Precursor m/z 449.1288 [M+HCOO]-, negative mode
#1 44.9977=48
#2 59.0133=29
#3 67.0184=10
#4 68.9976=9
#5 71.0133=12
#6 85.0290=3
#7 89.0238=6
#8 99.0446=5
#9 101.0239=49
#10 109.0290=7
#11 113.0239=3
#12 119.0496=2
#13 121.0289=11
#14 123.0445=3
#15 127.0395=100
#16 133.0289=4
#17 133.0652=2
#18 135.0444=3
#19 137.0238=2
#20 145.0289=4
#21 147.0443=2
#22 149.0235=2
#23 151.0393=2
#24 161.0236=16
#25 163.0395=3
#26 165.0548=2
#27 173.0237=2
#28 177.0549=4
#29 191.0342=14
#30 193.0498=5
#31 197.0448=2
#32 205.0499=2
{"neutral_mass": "404.1319", "formula": "C17H24O11", "fragments": "127.0395 C6H7O3-; 101.0239 C4H5O3-; 44.9977 CHO2-", "diagnostic_ions": "59.0133 = acetate or sugar cross-ring ion", "smiles": "COC(=O)C1=COC(OC2OC(CO)C(O)C(O)C2O)C2C1C=CC2(O)CO", "name": "Gardenoside", "instrument": "Orbitrap ID-X", "collision_energy": "NCE 60"}
